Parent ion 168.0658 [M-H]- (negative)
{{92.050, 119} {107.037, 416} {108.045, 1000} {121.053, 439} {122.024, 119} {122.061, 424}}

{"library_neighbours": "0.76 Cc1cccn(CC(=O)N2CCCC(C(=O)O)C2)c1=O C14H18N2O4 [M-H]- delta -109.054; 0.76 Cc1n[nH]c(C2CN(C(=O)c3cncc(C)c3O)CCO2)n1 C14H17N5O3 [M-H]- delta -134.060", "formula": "C8H11NO3", "precursor_ion": "C8H10NO3-", "class": "Pyridines and derivatives / Pyridoxines", "groups": "alcohol, pyridine", "smiles": "Cc1ncc(CO)c(CO)c1O", "name": "pyridoxine", "reported_from": "Homo sapiens, Escherichia coli", "instrument": "Orbitrap ID-X", "collision_energy": "60% (normalized)"}
